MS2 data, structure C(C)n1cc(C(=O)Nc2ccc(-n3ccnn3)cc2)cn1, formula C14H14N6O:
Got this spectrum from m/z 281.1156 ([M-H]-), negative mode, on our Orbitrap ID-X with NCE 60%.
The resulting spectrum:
1) 41.998 → 45 "CNO-"
2) 67.030 → 100 "C3H3N2-"
3) 95.061 → 23 "C5H7N2-"
4) 130.053 → 38
5) 131.061 → 59
6) 157.040 → 82
